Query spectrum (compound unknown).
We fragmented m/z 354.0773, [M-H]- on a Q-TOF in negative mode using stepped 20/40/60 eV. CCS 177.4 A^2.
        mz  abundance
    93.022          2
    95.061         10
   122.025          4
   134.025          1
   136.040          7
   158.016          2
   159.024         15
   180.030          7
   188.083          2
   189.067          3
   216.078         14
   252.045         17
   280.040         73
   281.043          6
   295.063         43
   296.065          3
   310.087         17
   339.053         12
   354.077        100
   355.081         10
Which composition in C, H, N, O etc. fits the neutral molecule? C14H17N3O6S. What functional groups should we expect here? carboxylic acid, methoxy, aniline nitrogen, sulfonamide, benzene ring, pyrazole. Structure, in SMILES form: COc1cc(C(=O)O)cc(NS(=O)(=O)c2cnn(C)c2C)c1OC.
